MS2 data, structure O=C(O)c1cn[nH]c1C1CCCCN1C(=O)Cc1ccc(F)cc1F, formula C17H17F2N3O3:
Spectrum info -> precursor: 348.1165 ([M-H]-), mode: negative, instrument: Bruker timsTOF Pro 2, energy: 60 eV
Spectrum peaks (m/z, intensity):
big peaks, above 30% of base peak | 150.1042 [C8H12N3-]
mid-size peaks, 5-30% | 148.0875 [C8H10N3-]; 106.0544; 67.0302 [C3H3N2-]; 150.0354; 153.0155 [C8H3F2O-]; 93.0472; 194.0923 [C9H12N3O2-]
